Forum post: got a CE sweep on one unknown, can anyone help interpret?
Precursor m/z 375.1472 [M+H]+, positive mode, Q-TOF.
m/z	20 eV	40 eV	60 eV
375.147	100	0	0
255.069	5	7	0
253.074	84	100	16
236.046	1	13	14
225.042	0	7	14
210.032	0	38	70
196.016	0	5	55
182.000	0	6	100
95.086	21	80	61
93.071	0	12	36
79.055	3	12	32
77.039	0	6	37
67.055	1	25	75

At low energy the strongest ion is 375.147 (C16H22F3N4OS+), but at high energy 182.000 (C4H3F3N3S+) outgrows it.
1. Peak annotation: 253.074 C8H12F3N4S+, 236.046 C8H9F3N3S+, 225.042 C6H8F3N4S+, 210.032 C6H7F3N3S+, 196.016 C5H5F3N3S+, 182.000 C4H3F3N3S+, 95.086 C7H11+, 79.055 C6H7+
2. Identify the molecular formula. C16H21F3N4OS
3. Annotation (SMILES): C1CN(C(=O)C(CC=C)CC=C)CCN(c2nnc(C(F)(F)F)s2)C1
